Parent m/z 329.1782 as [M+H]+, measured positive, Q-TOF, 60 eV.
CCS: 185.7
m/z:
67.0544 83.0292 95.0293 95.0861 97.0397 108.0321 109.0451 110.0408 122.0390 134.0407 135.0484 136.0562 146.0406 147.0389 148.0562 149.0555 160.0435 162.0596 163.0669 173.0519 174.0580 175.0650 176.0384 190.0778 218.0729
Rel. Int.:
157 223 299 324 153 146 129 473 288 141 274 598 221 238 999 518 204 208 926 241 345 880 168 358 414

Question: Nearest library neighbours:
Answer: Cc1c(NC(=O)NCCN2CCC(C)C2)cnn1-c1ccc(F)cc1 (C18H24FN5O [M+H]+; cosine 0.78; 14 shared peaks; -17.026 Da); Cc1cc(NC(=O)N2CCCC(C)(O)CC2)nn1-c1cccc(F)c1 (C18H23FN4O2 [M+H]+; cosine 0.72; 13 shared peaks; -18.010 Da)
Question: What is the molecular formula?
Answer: C18H21FN4O
Question: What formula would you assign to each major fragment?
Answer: 218.0729 C11H9FN3O+, 190.0778 C10H9FN3+, 174.0580 C10H7FN2+, 163.0669 C9H8FN2+, 95.0861 C7H11+
Question: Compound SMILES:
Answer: C1C2CCCC2CN1C(=O)Nc1cnn(-c2ccc(F)cc2)c1C
